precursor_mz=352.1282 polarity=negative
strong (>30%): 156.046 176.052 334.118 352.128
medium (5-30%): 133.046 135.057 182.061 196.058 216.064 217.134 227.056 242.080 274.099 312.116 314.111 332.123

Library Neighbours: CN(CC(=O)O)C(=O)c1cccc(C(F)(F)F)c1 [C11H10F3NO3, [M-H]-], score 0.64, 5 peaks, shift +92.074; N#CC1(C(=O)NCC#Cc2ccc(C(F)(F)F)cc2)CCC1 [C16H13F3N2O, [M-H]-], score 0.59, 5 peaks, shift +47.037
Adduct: [M-H]-
Neutral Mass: 353.1351
Formula: C17H18F3N3O2
Groups: amide, alcohol, benzene ring, pyrazole, trifluoromethyl
Name: N-[(1S,2R,3R)-3-hydroxy-2-(1H-pyrazol-1-yl)cyclobutyl]-2-(3,3,3-trifluoropropyl)benzamide
Smiles: C1(NC(=O)c2ccccc2CCC(F)(F)F)CC(O)C1n1cccn1
Instrument: Bruker timsTOF Pro 2
Collision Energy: stepped 20/40/60 eV
Ccs: 176.2
